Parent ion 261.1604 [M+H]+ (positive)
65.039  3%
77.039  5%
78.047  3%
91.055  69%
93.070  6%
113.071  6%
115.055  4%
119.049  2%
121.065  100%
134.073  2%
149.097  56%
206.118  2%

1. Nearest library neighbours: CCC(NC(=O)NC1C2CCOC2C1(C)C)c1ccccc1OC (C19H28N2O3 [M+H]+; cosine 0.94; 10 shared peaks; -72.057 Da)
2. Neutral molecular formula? C15H20N2O2
3. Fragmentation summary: 149.097 C10H13O+; 121.065 C8H9O+; 113.071 C5H9N2O+; 93.070 C7H9+; 91.055 C7H7+
4. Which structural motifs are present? methoxy; urea; benzene ring; alkyne
5. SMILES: C#CCNC(=O)N(C)C(C)Cc1ccccc1OC
6. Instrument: Bruker timsTOF Pro 2
7. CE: 20/40/60 eV combined
8. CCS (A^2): 157.1
